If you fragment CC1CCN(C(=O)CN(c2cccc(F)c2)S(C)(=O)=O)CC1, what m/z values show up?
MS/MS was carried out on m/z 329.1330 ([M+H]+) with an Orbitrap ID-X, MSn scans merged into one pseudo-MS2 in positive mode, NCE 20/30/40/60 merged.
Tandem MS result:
[
51.0229 | 0.03 [C4H3+]
55.0416 | 0.02 [C3H5N+]
69.0572 | 0.04 [C4H7N+]
70.0212 | 0.02
74.0150 | 0.03 [C6H2+]
75.0229 | 0.27 [C6H3+]
77.0385 | 0.03 [C6H5+]
95.0291 | 0.05 [C6H4F+]
95.0491 | 0.03 [C6H7O+]
96.0369 | 0.16 [C6H5F+]
96.0806 | 0.03 [C6H10N+]
97.0447 | 0.10 [C6H6F+]
111.1040 | 0.05 [C7H13N+]
113.0396 | 0.11
123.0352 | 0.12
124.0555 | 1.00 [C7H7FN+]
128.1066 | 0.03 [C7H14NO+]
139.0989 | 0.10 [C8H13NO+]
250.1476 | 0.48 [C14H19FN2O+]
329.1328 | 0.20 [C15H22FN2O3S+]
]
